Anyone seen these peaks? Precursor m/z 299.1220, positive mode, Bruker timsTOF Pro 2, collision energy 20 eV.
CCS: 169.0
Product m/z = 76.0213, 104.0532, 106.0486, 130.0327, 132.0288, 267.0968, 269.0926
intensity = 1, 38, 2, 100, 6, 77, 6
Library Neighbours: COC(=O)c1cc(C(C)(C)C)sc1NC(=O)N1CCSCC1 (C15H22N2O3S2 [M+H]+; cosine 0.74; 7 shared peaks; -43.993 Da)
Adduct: [M+H]+
Neutral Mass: 298.1151
Candidate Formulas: C14H19FN2O2S (-1.4 ppm), C17H18N2OS (+2.5 ppm), C8H19ClN6O4 (-3.0 ppm); 38 CHNOPSFCl formulas within 10 ppm
Formula: C14H19FN2O2S
Precursor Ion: C14H20FN2O2S+
Fragments: 269.0926 C13H16FNO2S+, 267.0968 C13H16FN2OS+, 130.0327 C5H8NOS+, 104.0532 C4H10NS+
Smiles: c1cc(C(CNC(=O)N2CCSCC2)OC)ccc1F
